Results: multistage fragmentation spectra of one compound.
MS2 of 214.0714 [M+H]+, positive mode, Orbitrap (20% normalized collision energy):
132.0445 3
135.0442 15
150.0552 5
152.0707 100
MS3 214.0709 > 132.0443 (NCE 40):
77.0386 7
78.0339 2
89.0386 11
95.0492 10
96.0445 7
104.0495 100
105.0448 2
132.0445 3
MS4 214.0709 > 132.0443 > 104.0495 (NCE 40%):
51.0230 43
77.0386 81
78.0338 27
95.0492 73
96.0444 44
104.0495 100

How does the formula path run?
C9H12NO5+ -(CH6O4)-> C8H6NO+ -(CO)-> C7H6N+
- Formula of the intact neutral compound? C9H11NO5
- Chemical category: Carboxylic acids and derivatives / Amino acids, peptides, and analogues
- Predicted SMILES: NC(C(=O)O)C(O)c1ccc(O)c(O)c1
- Which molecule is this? droxidopa
